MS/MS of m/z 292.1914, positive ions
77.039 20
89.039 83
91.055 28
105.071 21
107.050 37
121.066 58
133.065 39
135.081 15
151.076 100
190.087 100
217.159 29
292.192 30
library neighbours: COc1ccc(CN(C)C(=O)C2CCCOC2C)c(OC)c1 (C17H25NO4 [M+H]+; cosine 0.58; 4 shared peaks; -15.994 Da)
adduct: [M+H]+
candidate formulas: C17H25NO3 (+2.3 ppm), C15H22FN5 (-6.2 ppm), C10H22FN7O2 (+7.6 ppm), C14H29NO3S (-9.2 ppm); 9 CHNOPSFCl formulas within 10 ppm
formula: C17H25NO3
fragments: 190.087 C11H12NO2+; 151.076 C9H11O2+; 89.039 C7H5+
name: 2-[3-(hydroxymethyl)phenoxy]-1-(2,2,3,3-tetramethylazetidin-1-yl)propan-1-one
smiles: CC1(C)CN(C(=O)C(C)Oc2cccc(CO)c2)C1(C)C
instrument: Bruker timsTOF Pro 2
collision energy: stepped 20/40/60 eV
ccs: 168.3
